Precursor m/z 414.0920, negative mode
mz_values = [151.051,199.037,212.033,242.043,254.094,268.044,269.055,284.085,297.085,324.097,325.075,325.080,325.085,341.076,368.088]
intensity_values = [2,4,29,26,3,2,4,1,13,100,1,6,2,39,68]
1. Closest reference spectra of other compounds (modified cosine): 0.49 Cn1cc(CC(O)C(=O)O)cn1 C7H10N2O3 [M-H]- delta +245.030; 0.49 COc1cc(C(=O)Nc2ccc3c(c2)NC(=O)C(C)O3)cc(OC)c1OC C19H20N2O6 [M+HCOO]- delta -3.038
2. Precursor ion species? [M+HCOO]-
3. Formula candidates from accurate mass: C16H14F3N3O4 (+0.4 ppm), C12H18F6NO3P (+2.6 ppm), C13H18ClF2N3O5 (+9.5 ppm); 127 CHNOPSFCl formulas within 10 ppm
4. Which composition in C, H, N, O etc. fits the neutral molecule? C16H14F3N3O4
5. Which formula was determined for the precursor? C17H15F3N3O6-
6. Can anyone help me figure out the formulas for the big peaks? 368.088 C16H13F3N3O4-; 341.076 C15H12F3N2O4-; 324.097 C15H13F3N3O2-
7. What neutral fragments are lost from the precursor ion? CH2O2 (formic acid from the adduct) to 368.088
8. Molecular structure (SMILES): O=C1CN(C(=O)c2cc(-c3ccccc3C(F)(F)F)on2)CC(CO)N1
9. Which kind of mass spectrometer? Bruker timsTOF Pro 2
10. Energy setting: 20 eV
11. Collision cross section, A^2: 186.5
